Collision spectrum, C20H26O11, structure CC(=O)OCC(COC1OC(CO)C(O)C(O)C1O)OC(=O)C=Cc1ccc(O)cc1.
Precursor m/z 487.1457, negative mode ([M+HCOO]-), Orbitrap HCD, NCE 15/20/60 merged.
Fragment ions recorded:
mz,intensity,formula
59.0132,21,C2H3O2-
117.0339,8,C8H5O-
118.0417,2,C8H6O-
119.0495,34,C8H7O-
145.0287,100,C9H5O2-
163.0392,35,C9H7O3-
381.1187,7,C18H21O9-
441.1403,63,
